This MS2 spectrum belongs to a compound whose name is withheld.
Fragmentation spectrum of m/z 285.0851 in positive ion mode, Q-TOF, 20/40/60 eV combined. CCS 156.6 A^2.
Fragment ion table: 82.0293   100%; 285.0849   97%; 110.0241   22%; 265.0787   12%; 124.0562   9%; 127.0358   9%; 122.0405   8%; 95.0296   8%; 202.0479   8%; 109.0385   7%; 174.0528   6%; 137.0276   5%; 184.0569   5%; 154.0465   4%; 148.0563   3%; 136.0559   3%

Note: [M+H]+ assumed; M = 285.0851 - 1.0073 = 284.0778 Da.
Of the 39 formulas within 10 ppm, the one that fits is C13H11F3N2O2 (+2.0 ppm, RDBE 8).
Diagnostic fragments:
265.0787 C13H11F2N2O2+, loss of hydrogen fluoride (FH)
202.0479 C9H7F3NO+, loss of C4H5NO
124.0562 C7H7FN+, loss of C6H5F2NO2
122.0405 C7H5FN+, loss of C6H7F2NO2
110.0241 C5H4NO2+, loss of C8H8F3N
95.0296 C6H4F+, loss of C7H8F2N2O2
82.0293 C4H4NO+, loss of C9H8F3NO
Substructures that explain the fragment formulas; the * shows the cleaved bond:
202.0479 *C(=O)N(CC(F)F)c1ccc(F)cc1
124.0562 *CN(*)c1ccc(F)cc1
122.0405 *CN(*)c1ccc(F)cc1
110.0241 *C(=O)c1cc(C)no1
In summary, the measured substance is Cc1cc(C(=O)N(CC(F)F)c2ccc(F)cc2)on1, of composition C13H11F3N2O2.
